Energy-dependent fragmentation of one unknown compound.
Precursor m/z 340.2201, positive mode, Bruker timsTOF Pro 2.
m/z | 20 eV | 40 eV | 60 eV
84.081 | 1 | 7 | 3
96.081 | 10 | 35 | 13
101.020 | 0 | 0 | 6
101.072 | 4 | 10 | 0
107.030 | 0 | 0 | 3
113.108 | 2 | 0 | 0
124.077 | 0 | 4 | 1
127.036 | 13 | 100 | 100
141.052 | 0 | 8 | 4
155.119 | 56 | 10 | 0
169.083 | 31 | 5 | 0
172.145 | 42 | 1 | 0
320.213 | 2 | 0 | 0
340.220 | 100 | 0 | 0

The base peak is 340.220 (C18H28F2N3O+) when the collision energy is low and 127.036 (C7H5F2+) when it is high.
- Which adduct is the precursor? [M+H]+
- What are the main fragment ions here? 172.145 C8H18N3O+, 169.083 C10H11F2+, 155.119 C8H15N2O+, 127.036 C7H5F2+, 101.072 C4H9N2O+, 96.081 C6H10N+
- Give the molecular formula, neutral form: C18H27F2N3O
- Best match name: 2-(4-{[1-(3,4-difluorophenyl)-2-methylpropyl]amino}piperidin-1-yl)-N-methylacetamide
- Structure, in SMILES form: CNC(=O)CN1CCC(NC(c2ccc(F)c(F)c2)C(C)C)CC1
